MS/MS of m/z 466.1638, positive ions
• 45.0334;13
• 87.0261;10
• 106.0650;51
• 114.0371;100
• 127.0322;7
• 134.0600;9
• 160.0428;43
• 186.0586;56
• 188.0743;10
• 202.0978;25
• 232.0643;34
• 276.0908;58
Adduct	[M+H]+
Neutral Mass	465.1570
Candidate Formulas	C21H27N3O7S (-1.0 ppm), C13H29ClFN7O6S (-1.6 ppm), C22H28NO8P (+2.7 ppm), C17H20F5N7O3 (+3.8 ppm); 126 CHNOPSFCl formulas within 5 ppm
Formula	C21H27N3O7S
Fragments	276.0908 C11H18NO5S+, 232.0643 C9H14NO4S+, 202.0978 C11H12N3O+, 186.0586 C8H12NO2S+, 160.0428 C6H10NO2S+, 114.0371 C5H8NS+, 106.0650 C7H8N+, 45.0334 C2H5O+
Name	bacampicillin
Smiles	C1(C)(C)SC2C(NC(=O)C(N)c3ccccc3)C(=O)N2C1C(=O)OC(C)OC(=O)OCC
Instrument	Orbitrap ID-X
Collision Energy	NCE 15/20/60 merged
